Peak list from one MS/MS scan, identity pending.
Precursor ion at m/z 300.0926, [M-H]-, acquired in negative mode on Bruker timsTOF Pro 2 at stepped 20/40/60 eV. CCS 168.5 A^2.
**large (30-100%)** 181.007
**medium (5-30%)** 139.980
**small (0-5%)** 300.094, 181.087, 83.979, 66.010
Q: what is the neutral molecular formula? C14H15N5OS
Predicted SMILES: Cc1cccc(C(C)Sc2nnc3nc(O)c(C)nn23)c1
